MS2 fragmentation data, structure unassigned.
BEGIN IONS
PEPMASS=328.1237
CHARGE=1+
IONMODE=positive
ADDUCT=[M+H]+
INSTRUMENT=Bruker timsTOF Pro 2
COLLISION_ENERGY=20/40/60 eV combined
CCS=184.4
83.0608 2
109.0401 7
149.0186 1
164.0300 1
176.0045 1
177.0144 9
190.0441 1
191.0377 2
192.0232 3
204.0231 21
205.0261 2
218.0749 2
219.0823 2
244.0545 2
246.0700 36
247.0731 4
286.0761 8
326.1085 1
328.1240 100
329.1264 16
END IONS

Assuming [M+H]+, what neutral mass results? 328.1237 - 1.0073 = 327.1164 Da.
Within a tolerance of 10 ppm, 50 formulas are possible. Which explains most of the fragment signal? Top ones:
C11H12F3N9 -1.1 ppm, 80%
C14H22N3O2PS -1.9 ppm, 79%
C8H19ClFN9S +2.3 ppm, 82%
C16H17N5OS +3.2 ppm, 87%
On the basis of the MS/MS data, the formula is C16H17N5OS (+3.2 ppm; 11 rings and double bonds).
Reading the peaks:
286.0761 C13H12N5OS+, loss of C3H6
246.0700 C12H12N3OS+, loss of C4H6N2
204.0231 C9H6N3OS+, loss of C7H12N2
177.0144 C8H5N2OS+, loss of C8H13N3
109.0401 C5H5N2O+, loss of C11H13N3S
Which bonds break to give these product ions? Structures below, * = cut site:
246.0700 *C(=O)Nc1ccc2nc(N3CCCC3)sc2c1
177.0144 *C(=O)Nc1ccc2nc(*)sc2c1
109.0401 *C(=O)c1ccnn1C
Candidate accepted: n1ccc(C(=O)Nc2ccc3nc(N4CCCC4)sc3c2)n1C, C16H17N5OS.
